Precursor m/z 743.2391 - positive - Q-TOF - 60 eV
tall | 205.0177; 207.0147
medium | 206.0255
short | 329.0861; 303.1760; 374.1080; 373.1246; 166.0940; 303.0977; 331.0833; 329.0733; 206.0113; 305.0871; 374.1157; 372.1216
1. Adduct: [2M+H]+
2. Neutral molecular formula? C18H18ClN5O2
3. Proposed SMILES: O=C(c1cnn(-c2ccc(Cl)cc2)c1)N1CCN(Cc2ccon2)CC1
